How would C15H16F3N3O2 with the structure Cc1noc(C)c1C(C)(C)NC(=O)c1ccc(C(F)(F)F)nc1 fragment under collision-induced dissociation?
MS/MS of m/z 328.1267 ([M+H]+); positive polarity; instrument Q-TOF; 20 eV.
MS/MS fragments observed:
moz 328.127 | ab 100 | assignment C15H17F3N3O2+; moz 138.092 | ab 71; moz 191.043 | ab 38 | assignment C7H6F3N2O+; moz 231.075 | ab 7 | assignment C10H10F3N2O+; moz 96.082 | ab 4 | assignment C6H10N+; moz 174.017 | ab 4 | assignment C7H3F3NO+
CCS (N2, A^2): 178.2
